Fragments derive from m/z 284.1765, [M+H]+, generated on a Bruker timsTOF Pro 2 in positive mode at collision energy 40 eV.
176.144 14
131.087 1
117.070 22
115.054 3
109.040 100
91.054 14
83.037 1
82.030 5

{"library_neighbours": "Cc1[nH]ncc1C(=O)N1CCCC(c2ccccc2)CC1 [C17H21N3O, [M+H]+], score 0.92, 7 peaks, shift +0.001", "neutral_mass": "283.1685", "formula": "C17H21N3O", "fragments": "176.144 C12H18N+; 117.070 C9H9+; 109.040 C5H5N2O+; 91.054 C7H7+; 82.030 C4H4NO+", "diagnostic_ions": "91.054 = benzyl/tropylium", "smiles": "Cc1[nH]ncc1C(=O)N1CCC(c2ccccc2)C(C)C1"}
